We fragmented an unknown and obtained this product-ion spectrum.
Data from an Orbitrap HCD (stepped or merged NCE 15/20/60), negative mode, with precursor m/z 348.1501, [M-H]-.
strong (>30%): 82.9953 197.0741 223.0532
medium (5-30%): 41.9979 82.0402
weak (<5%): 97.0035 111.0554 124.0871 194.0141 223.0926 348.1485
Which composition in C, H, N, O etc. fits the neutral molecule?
C16H23N5O2S
Please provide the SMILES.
CCCn1nccc1NC(=O)NC(CC)C(=O)NCc1cccs1
